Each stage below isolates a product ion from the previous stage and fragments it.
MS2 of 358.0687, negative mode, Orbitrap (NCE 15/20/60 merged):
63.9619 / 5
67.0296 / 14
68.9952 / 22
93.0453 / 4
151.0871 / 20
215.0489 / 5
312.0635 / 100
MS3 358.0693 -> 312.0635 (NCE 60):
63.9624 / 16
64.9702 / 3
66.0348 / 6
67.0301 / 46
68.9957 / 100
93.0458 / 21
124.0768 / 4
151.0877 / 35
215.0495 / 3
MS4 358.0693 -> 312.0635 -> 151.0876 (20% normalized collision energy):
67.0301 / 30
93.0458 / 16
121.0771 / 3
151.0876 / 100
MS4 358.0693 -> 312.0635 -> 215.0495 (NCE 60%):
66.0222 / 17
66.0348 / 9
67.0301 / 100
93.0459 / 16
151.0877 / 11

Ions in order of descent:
C11H15F3N3O5S- -(CH2O2)-> C10H13F3N3O3S- -(C2H2F3NO2S)-> C8H11N2O-
C11H15F3N3O5S- -(CH2O2)-> C10H13F3N3O3S- -(C2H2F3N)-> C8H11N2O3S-
What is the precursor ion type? [M+HCOO]-. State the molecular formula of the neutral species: C10H14F3N3O3S. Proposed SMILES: O=S(=O)(NCC(F)(F)F)c1cnn(C2CCOCC2)c1.
